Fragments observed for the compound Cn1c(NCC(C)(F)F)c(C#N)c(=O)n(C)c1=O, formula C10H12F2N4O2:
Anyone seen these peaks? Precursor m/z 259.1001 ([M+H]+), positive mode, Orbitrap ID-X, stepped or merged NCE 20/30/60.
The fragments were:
s (30-100%): m/z 259.1005 [C10H13F2N4O2+],239.0942 [C10H12FN4O2+]
m (5-30%): m/z 182.0726 [C8H9FN3O+],134.0713,82.0285,162.0662,107.0238 [C5H3N2O+],107.0602,98.0398,59.0290 [C3H4F+],106.0523,219.0880 [C10H11N4O2+]
w (0-5%): m/z 105.0444,143.0615,78.0336,93.0445 [C5H5N2+],200.0831 [C8H11FN3O2+],80.0491,81.0444,66.0335
